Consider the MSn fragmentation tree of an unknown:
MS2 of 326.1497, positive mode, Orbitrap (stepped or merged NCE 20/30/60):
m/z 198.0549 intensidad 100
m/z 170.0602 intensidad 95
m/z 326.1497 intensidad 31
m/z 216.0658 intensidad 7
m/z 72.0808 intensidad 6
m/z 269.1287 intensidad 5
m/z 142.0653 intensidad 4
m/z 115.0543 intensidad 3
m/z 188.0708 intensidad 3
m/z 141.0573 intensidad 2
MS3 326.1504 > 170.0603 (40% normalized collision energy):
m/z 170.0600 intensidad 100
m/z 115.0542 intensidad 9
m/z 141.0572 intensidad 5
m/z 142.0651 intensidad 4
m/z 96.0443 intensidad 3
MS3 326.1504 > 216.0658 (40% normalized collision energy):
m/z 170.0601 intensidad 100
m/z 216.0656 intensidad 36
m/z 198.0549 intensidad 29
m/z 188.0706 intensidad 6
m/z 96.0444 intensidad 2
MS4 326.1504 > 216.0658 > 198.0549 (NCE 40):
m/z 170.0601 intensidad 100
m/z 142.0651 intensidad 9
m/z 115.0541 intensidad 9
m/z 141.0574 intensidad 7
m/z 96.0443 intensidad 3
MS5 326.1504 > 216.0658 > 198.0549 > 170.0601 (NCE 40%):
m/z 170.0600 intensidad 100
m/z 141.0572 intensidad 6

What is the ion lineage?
C18H20N3O3+ -(C7H12N2O2)-> C11H8NO+
C18H20N3O3+ -(C6H10N2)-> C12H10NO3+ -(H2O)-> C12H8NO2+ -(CO)-> C11H8NO+
{"adduct": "[M+H]+", "formula": "C18H19N3O3", "smiles": "CN1C(=O)CN(C(=O)c2cccc(Oc3ccccn3)c2)CC1C"}
